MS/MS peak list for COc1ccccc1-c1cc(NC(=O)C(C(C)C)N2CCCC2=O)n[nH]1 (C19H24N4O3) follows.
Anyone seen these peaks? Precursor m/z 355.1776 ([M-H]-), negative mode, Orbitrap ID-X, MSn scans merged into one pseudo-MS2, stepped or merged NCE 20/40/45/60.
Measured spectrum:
(41.9984;15) = CNO-
(84.0450;2) = C4H6NO-
(117.0347;2)
(118.0299;3)
(144.0455;9) = C9H6NO-
(157.0408;2) = C9H5N2O-
(173.0594;97) = C9H7N3O-
(188.0827;54) = C10H10N3O-
(199.0387;24) = C10H5N3O2-
(200.0466;100) = C10H6N3O2-
(214.0619;17) = C11H8N3O2-
(355.1776;85) = C19H23N4O3-
